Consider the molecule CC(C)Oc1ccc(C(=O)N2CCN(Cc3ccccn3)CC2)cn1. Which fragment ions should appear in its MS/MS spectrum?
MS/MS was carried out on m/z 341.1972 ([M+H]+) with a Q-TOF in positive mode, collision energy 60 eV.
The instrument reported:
66.0344	57	C4H4N+
84.0689	29	C4H8N2+
92.0500	47	C6H6N+
94.0291	470	C5H4NO+
99.0925	61	C5H11N2+
122.0242	999	C6H4NO2+
135.0922	54	C8H11N2+
178.1341	25	C10H16N3+
